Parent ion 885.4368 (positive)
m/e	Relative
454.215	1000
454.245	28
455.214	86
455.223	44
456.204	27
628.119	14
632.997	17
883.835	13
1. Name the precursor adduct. [2M+Na]+
2. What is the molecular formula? C23H33N3O3S
3. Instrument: Bruker timsTOF Pro 2
4. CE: 20 eV
5. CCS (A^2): 296.4
